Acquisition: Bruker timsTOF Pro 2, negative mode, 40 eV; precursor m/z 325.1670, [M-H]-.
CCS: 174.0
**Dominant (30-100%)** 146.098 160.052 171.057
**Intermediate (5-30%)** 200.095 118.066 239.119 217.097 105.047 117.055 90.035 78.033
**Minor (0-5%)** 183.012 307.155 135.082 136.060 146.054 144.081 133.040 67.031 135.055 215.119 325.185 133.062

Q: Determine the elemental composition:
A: C18H22N4O2
Q: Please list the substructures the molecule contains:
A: amide, alcohol, pyridine, pyrazole
Q: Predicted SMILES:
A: O=C(NC1CC(O)C1n1cccn1)C1(c2cccnc2)CCCC1
